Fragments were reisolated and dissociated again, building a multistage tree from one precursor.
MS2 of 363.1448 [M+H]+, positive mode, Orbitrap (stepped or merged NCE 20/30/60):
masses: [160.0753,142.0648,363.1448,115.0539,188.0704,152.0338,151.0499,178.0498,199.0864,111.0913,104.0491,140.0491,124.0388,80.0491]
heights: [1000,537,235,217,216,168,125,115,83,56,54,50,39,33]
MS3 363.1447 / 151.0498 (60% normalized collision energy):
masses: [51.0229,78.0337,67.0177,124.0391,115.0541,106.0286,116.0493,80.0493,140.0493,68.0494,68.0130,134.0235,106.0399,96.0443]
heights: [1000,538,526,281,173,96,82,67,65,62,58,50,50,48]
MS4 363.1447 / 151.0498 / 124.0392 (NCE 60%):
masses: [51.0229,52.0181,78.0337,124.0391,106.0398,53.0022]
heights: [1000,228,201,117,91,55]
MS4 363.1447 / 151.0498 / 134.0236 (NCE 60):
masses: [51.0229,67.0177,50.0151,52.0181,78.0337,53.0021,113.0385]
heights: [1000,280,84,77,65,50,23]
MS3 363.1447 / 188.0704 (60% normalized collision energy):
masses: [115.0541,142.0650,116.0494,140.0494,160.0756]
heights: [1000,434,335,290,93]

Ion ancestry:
C20H19N4O3+, minus C13H12N2O gives C7H7N2O2+, minus CHN gives C6H6NO2+
C20H19N4O3+, minus C13H12N2O gives C7H7N2O2+, minus H3N gives C7H4NO2+
formula: C20H18N4O3
smiles: Cc1cc2ccccc2nc1C(=O)N1CC2CC1C2c1ocnc1C(N)=O
